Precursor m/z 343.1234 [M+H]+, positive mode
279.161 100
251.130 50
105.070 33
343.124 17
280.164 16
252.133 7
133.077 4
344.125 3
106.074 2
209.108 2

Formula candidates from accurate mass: C17H18N4O2S (+3.1 ppm), C19H16F2N2O2 (-5.4 ppm), C14H16F2N4O4 (+6.3 ppm), C12H21F6O2P (-6.5 ppm); 76 CHNOPSFCl formulas within 10 ppm. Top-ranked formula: C17H18N4O2S. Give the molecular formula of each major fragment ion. 105.070 C8H9+. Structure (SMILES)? CCn1c(-c2ccccn2)nnc1S(=O)(=O)Cc1cccc(C)c1. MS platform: Bruker timsTOF Pro 2. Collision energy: 20 eV.
